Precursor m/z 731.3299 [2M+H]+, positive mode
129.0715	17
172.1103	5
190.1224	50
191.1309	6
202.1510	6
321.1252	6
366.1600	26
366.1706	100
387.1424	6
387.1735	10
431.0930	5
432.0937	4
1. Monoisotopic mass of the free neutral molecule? 365.1627
2. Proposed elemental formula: C22H23NO4
3. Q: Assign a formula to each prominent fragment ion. 366.1706 C22H24NO4+; 191.1309 C12H17NO+; 190.1224 C12H16NO+; 172.1103 C12H14N+; 129.0715 C10H9+
4. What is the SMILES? O=C(O)c1ccc(CCC(=O)N2CCOC3(CCc4ccccc43)C2)cc1
5. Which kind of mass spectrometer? Bruker timsTOF Pro 2
6. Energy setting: 20/40/60 eV combined
7. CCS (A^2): 265.1
